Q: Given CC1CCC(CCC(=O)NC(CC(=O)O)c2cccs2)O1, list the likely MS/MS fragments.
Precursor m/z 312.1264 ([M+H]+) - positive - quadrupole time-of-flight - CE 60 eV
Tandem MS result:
strong (>30%): 81.071 [C6H9+] 85.011 [C4H5S+] 113.006
medium (5-30%): 77.039 [C6H5+] 79.055 [C6H7+] 95.086 [C7H11+] 109.011 [C6H5S+] 111.027 [C6H7S+]
weak (<5%): 67.055 [C5H7+] 93.071 [C7H9+]
CCS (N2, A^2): 172.6
